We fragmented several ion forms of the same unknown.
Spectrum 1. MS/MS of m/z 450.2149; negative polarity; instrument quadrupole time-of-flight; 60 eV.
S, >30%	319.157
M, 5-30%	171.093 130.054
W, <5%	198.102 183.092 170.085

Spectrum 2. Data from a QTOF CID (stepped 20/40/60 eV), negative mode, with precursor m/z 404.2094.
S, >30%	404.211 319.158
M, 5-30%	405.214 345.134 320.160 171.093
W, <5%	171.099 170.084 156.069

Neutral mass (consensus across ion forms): 405.2167 from 450.2149 as [M+HCOO]-; 405.2167 from 404.2094 as [M-H]-
{"formula": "C23H27N5O2", "fragments": "from the [M+HCOO]- precursor, 319.157 C19H19N4O-; 198.102 C12H12N3-; 171.093 C11H11N2-; 130.054 C8H6N2-", "smiles": "CC(C)n1c(C2CCCN(C(=O)c3cccc(NC(N)=O)c3)C2)nc2ccccc21"}
